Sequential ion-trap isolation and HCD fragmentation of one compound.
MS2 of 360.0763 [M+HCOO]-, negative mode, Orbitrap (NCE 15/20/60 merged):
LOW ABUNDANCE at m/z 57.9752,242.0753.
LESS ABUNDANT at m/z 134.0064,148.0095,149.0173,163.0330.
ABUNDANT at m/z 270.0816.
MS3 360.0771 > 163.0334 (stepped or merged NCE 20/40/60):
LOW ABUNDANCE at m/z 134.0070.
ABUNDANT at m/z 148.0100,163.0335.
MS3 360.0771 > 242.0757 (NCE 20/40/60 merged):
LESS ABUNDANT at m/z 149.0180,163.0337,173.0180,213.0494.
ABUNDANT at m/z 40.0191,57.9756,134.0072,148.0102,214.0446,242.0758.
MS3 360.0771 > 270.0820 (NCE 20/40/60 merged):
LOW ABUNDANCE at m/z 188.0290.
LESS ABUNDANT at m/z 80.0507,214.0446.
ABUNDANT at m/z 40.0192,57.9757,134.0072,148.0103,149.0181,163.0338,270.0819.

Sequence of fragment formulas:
C15H14N5O4S- -(C7H7N3O4)-> C8H7N2S-
C15H14N5O4S- -(C2H2O4)-> C13H12N5S-
formula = C14H13N5O2S
smiles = O=C(O)c1cn(C2CCN(c3nc4ccccc4s3)C2)nn1
